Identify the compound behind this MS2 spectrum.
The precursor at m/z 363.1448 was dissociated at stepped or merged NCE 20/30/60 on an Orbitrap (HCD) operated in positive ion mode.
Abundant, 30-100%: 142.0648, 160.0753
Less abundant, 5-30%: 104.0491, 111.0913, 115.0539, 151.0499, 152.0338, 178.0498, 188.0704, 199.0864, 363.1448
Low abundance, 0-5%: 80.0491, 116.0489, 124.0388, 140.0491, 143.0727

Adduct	[M+H]+
Neutral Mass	362.1379
Precursor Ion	C20H19N4O3+
Fragments	199.0864 C12H11N2O+, 151.0499 C7H7N2O2+, 142.0648 C10H8N+, 140.0491 C10H6N+, 104.0491 C7H6N+
Formula	C20H18N4O3
Rdbe	14
Groups	amide, benzene ring, pyridine, pyrrolidine
Smiles	NC(=O)c1ncoc1C1C2CC1N(C(=O)c1nc3ccccc3cc1C)C2
